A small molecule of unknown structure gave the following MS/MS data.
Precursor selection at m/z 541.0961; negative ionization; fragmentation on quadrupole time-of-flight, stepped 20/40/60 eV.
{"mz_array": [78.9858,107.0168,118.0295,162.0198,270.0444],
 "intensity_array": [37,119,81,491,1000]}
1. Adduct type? [2M-H]-
2. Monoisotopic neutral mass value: 271.0514
3. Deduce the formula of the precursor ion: C22H25N2O10S2-
4. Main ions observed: 270.0444 C11H12NO5S-, 162.0198 C8H4NO3-, 118.0295 C7H4NO-, 107.0168 C3H7O2S-, 78.9858 CH3O2S-
5. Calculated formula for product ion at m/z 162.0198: C8H4NO3-
6. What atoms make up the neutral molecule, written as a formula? C11H13NO5S
7. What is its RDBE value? 6
8. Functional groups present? carboxylic acid, amide, sulfone, benzene ring
9. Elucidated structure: CC(C(=O)Nc1cccc(C(=O)O)c1)S(C)(=O)=O
